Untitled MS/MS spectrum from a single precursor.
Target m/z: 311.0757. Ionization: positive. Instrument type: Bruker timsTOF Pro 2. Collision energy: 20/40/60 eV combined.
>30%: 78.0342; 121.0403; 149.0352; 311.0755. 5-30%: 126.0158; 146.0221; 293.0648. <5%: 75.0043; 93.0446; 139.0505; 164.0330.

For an [M+H]+ ion, the uncharged species has mass 311.0757 - 1.0073 = 310.0684 Da.
67 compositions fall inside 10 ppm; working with C13H9F3N4O2 (+2.1 ppm; RDBE 10).
Fragment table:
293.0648 C13H8F3N4O+, loss of water (H2O)
149.0352 C7H5N2O2+, loss of C6H5F3N2
146.0221 C6H3F3N+, loss of C7H7N3O2
78.0342 C5H4N+, loss of C8H6F3N3O2
Which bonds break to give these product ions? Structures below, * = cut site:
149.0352 *C(=O)c1ccc(C(N)=O)cn1
146.0221 *c1cc(C(F)(F)F)ccn1
So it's NC(=O)c1ccc(C(=O)Nc2cc(C(F)(F)F)ccn2)nc1, which fits C13H9F3N4O2.
